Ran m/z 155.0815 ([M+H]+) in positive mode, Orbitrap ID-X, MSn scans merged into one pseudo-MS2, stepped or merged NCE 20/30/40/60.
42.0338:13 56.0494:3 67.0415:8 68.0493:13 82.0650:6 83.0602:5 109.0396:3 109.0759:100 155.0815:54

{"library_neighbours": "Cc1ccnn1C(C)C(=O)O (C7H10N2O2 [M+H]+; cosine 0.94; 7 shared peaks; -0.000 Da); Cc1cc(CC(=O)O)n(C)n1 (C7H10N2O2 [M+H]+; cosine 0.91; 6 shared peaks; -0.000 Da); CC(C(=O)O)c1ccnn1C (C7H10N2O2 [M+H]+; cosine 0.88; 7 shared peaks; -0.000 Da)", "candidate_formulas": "C7H10N2O2 (0.0 ppm)", "formula": "C7H10N2O2", "fragments": "109.0759 C6H9N2+; 109.0396 C5H5N2O+; 83.0602 C4H7N2+", "neutral_losses": "CH2O2 (formic acid (or H2O + CO)) to 109.0759", "smiles": "C(C)(C(=O)O)c1cnn(C)c1"}
